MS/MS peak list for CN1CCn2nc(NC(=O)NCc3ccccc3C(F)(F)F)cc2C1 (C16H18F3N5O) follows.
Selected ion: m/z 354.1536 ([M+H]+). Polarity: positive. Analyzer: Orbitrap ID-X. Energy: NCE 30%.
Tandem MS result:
mz: 136.0554 137.0394 153.1132 156.0616 159.0414 176.0681 179.0927 354.1516
relative abundance: 63 81 64 98 271 184 1000 90
label: [C8H7FN+] - [C7H13N4+] [C8H8F2N+] [C8H6F3+] [C8H9F3N+] [C8H11N4O+] -
